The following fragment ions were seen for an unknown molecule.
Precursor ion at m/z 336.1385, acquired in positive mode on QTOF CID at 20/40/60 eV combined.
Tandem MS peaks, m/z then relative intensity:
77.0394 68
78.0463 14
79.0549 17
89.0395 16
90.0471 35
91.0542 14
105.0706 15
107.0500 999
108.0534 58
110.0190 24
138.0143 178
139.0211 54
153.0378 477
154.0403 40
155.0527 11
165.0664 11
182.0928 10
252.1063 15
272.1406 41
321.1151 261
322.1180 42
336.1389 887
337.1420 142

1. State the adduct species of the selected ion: [M+H]+
2. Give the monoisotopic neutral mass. 335.1304
3. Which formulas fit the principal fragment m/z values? 321.1151 C15H19N3O3S+; 153.0378 C8H9OS+; 77.0394 C6H5+
4. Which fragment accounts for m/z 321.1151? C15H19N3O3S+
5. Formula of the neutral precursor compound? C16H21N3O3S
6. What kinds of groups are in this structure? secondary amine; benzene ring
7. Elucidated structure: Cc1noc(C2CCC(CNCc3ccc(S(C)=O)cc3)O2)n1
